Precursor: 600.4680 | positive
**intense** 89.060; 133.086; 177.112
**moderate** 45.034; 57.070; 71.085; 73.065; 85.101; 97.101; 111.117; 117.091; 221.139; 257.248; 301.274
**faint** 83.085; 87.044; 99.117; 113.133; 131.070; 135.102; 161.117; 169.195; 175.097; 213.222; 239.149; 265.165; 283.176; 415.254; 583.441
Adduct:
[M+NH4]+
Give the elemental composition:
C30H62O10
Parent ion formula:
C30H66NO10+
Classification:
Organic oxygen compounds > Organooxygen compounds > Ethers
Which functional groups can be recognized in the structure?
alcohol, long alkyl chain
Tentative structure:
CCCCCCCCCCCCOCCOCCOCCOCCOCCOCCOCCOCCOCCO
Which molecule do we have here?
Polidocanol
Instrument:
Orbitrap ID-X
Collision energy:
NCE 20
